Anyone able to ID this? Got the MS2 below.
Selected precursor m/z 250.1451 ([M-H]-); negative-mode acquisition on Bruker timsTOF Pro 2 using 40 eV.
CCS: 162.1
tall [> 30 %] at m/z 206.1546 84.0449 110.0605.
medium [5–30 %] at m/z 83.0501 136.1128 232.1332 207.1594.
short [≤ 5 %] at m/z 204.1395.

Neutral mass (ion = [M-H]-): 250.1451 + 1.0073 = 251.1524 Da.
Even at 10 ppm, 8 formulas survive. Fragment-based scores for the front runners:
C14H21NO3 +0.9 ppm, 98%
C8H22N5O2P +5.0 ppm, 98%
C7H18FN7O2 +7.1 ppm, 96%
Candidate C14H21NO3 preferred (+0.9 ppm, RDBE 5); candidates such as C8H22N5O2P achieve the same coverage only with more heteroatom kinds.
Breaking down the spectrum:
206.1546 C13H20NO-, loss of carbon dioxide (CO2)
136.1128 C9H14N-, loss of C5H6O3
110.0605 C6H8NO-, loss of C8H12O2
84.0449 C4H6NO-, loss of C10H14O2
83.0501 C5H7O-, loss of C9H13NO2
Solution: 2-[(3-cyclopropylcyclohexyl)carbamoyl]cyclopropane-1-carboxylic acid (C14H21NO3), SMILES O=C(O)C1CC1C(=O)NC1CCCC(C2CC2)C1.
